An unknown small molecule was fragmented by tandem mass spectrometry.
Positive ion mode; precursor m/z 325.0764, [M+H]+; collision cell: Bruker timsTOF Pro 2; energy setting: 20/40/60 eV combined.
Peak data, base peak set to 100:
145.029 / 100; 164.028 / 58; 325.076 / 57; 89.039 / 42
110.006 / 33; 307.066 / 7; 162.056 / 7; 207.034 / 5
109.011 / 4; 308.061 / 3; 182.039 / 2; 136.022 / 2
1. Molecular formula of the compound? C16H12N4O2S
2. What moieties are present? amide, benzene ring, furan, thiophene
3. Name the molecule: N-{[3-(thiophen-2-yl)-1H-1,2,4-triazol-5-yl]methyl}-1-benzofuran-2-carboxamide
4. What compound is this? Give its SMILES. O=C(NCc1nc(-c2cccs2)n[nH]1)c1cc2ccccc2o1
